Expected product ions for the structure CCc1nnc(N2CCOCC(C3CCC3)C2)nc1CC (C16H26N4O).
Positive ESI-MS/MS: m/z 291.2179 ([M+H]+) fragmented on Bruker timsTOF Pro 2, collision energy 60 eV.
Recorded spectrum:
179.131; 999 <C9H15N4+>
165.114; 622 <C8H13N4+>
163.099; 613 <C8H11N4+>
136.088; 484 <C7H10N3+>
124.088; 737 <C6H10N3+>
122.074; 855 <C8H10O+>
121.077; 416 <C7H9N2+>
80.050; 320 <C5H6N+>
Collision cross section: 171.4
